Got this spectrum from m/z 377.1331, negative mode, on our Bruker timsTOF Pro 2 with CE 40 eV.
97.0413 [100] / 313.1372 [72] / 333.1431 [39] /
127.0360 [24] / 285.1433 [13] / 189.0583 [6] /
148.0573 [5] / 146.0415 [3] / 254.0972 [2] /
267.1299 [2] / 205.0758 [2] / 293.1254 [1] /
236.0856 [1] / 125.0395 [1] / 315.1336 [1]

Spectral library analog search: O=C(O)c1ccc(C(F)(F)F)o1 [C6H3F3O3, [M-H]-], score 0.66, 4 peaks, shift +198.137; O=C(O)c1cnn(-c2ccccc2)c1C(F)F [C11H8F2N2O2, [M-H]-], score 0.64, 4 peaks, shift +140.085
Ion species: [M-H]-
Formula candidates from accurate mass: C12H27ClN2O9 (-0.3 ppm), C18H25ClF2O4 (-1.5 ppm), C19H23FN2O3S (-2.6 ppm), C19H20F2N2O4 (+3.3 ppm), C14H29ClFO6P (+7.8 ppm); 128 CHNOPSFCl formulas within 10 ppm
Formula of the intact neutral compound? C19H20F2N2O4
Fragment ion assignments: 333.1431 C18H19F2N2O2-; 127.0360 C7H5F2-; 97.0413 C4H5N2O-
Annotated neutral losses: CO2 (carbon dioxide) to 333.1431
Putative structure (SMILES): o1cc(C(=O)O)nc1CN1C2CCC1CC(O)(Cc1ccc(F)cc1F)C2
